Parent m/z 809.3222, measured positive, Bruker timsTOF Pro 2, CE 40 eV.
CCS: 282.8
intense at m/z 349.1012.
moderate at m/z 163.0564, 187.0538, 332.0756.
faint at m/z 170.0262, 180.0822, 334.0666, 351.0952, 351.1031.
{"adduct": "[2M+H]+", "formula": "C21H25FN2O3S", "groups": "amide, sulfonamide, benzene ring, aryl fluoride", "smiles": "CC(C)(C)NS(=O)(=O)c1ccccc1CNC(=O)C1CC1c1ccc(F)cc1"}
